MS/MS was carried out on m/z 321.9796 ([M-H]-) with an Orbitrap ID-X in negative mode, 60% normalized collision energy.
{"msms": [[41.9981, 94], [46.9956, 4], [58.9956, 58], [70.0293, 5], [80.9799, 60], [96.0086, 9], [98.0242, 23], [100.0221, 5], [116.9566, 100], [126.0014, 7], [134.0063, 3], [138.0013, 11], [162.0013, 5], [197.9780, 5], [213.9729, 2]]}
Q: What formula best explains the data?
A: C11H14ClNO2S3
Q: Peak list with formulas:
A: 116.9566 C4H2ClS-, 80.9799 C4HS-, 41.9981 CNO-
Q: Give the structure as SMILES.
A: O=C(NCC1(O)CSCCSC1)c1ccc(Cl)s1
